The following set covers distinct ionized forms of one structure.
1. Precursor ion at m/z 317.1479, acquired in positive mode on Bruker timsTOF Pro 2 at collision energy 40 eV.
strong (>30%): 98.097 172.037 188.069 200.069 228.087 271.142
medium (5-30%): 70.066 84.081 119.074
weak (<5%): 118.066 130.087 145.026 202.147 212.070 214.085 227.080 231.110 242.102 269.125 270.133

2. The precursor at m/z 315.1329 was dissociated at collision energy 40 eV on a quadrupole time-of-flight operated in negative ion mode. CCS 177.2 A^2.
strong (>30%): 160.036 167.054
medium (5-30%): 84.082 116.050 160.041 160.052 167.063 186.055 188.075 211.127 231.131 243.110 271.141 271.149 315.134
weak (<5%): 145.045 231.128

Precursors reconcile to 316.1406 from 317.1479 as [M+H]+, 316.1402 from 315.1329 as [M-H]-.
1. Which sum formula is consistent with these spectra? C15H19F3N2O2
2. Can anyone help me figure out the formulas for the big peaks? from the [M-H]- precursor, 271.141 C14H18F3N2-; 167.054 C9H7F2N-; 160.036 C7H5F3N-; 116.050 C8H6N-; 84.082 C5H10N-
3. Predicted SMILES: CCC(C(=O)O)N1CCN(c2ccc(C(F)(F)F)cc2)CC1
4. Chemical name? 2-{4-[4-(trifluoromethyl)phenyl]piperazin-1-yl}butanoic acid
